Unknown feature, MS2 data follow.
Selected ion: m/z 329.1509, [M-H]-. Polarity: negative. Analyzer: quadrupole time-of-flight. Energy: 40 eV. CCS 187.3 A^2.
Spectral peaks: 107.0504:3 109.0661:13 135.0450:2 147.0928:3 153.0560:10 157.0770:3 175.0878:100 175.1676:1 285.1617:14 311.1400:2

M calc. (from [M-H]-): 329.1509 + 1.0073 = 330.1582 Da
A 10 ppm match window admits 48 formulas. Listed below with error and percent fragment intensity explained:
C9H24FN6O4P +0.3 ppm, 88%
C18H22N2O4 +0.7 ppm, 99%
C11H22N8O2S -1.4 ppm, 92%
C12H23N6O3P +3.8 ppm, 91%
C11H19FN8O3 +5.3 ppm, 90%
Chosen: C18H22N2O4. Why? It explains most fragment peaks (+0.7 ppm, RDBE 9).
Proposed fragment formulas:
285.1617 C17H21N2O2-, loss of carbon dioxide (CO2)
175.0878 C10H11N2O-, loss of C8H10O3
153.0560 C8H9O3-, loss of C10H12N2O
109.0661 C7H9O-, loss of C11H12N2O3
107.0504 C7H7O-, loss of C11H14N2O3
The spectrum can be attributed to 1-({[3-(2-oxopyrrolidin-1-yl)phenyl]carbamoyl}methyl)cyclopentane-1-carboxylic acid, C18H22N2O4, O=C(CC1(C(=O)O)CCCC1)Nc1cccc(N2CCCC2=O)c1.
